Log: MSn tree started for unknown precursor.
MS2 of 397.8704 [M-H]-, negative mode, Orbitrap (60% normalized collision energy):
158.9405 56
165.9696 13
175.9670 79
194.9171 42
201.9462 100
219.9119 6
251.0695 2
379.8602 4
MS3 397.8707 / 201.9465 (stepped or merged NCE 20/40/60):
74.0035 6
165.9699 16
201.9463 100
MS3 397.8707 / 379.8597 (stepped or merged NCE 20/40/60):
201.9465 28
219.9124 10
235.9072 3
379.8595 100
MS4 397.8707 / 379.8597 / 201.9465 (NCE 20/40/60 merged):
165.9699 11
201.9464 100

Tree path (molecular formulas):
C13H5Cl5NO3-, minus C6H3Cl3O gives C7H2Cl2NO2-
C13H5Cl5NO3-, minus H2O gives C13H3Cl5NO2-, minus C6HCl3 gives C7H2Cl2NO2-
Suggest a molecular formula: C13H6Cl5NO3. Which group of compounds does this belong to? Anilides. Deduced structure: O=C(Nc1cc(Cl)cc(Cl)c1O)c1c(O)c(Cl)cc(Cl)c1Cl. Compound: Oxyclozanide.
